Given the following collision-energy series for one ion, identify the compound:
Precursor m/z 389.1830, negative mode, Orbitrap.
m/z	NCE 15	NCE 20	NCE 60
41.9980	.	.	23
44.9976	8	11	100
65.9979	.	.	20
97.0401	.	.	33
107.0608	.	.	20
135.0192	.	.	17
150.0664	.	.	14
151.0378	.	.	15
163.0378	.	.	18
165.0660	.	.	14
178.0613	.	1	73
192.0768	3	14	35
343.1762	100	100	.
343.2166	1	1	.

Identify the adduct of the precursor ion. [M+HCOO]-. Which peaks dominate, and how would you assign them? 343.1762 C18H23N4O3-, 192.0768 C9H10N3O2-, 178.0613 C8H8N3O2-, 163.0378 C7H5N3O2-, 151.0378 C6H5N3O2-, 150.0664 C7H8N3O-, 135.0192 C6H3N2O2-, 41.9980 CNO-. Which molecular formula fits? C18H24N4O3. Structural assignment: CCc1noc2nc(C)n(CC(=O)NCCC3=CCCCC3)c(=O)c12.
